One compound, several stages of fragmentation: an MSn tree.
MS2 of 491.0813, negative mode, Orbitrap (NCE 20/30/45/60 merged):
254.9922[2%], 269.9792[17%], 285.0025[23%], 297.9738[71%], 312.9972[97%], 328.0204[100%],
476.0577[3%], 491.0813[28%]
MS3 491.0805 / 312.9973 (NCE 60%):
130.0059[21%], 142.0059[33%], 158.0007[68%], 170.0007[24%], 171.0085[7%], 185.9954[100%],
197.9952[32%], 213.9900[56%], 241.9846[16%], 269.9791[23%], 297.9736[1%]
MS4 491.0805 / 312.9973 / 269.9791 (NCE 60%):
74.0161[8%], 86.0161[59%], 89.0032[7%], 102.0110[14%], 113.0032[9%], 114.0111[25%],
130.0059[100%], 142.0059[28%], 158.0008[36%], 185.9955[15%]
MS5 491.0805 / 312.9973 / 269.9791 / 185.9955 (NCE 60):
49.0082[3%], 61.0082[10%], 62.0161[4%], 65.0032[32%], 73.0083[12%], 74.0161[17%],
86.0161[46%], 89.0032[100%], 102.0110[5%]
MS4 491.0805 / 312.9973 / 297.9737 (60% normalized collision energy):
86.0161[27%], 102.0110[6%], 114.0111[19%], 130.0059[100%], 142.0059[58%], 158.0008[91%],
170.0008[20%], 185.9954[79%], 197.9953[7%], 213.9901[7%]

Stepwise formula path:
C22H19O13-, minus C7H14O5 gives C15H5O8-, minus C2H3O gives C13H2O7-
C22H19O13-, minus C7H14O5 gives C15H5O8-, minus CH3 gives C14H2O8-
1. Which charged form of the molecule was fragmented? [M-H]-
2. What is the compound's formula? C22H20O13
3. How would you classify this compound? Tannins / Hydrolyzable tannins
4. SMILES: COc1c(O)cc2c(=O)oc3c(OC)c(OC4OC(CO)C(O)C(O)C4O)cc4c(=O)oc1c2c34
5. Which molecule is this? 3,3'-Di-O-Methylellagic Acid 4'-Glucoside
